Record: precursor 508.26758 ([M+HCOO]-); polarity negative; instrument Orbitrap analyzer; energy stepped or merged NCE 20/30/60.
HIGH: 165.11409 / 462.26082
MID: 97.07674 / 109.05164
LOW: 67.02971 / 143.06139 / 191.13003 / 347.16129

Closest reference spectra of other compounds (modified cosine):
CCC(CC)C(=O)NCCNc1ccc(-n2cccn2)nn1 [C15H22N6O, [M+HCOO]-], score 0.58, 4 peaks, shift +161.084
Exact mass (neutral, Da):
463.2696
Give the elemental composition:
C25H33N7O2
Main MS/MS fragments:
462.26082 C25H32N7O2-; 191.13003 C10H15N4-; 165.11409 C8H13N4-; 67.02971 C3H3N2-
In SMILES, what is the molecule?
CCCCNc1ncc(C(=O)NCc2ccc(-n3ccnc3)cc2)c(NC2CCC(O)CC2)n1
